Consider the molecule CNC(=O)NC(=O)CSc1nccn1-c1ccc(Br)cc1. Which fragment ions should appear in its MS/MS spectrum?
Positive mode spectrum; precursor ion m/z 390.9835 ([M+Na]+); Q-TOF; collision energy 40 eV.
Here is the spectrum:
# intense [over 30%]
188.0417,294.9530 [C11H8BrN2OS+]
# moderate [5 to 30%]
131.0571,174.0272,207.9759,266.9588 [C10H8BrN2S+],266.9665,268.9539
# faint [up to 5%]
132.0637,132.0693,189.0402,207.9723,269.9827
CCS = 190.4
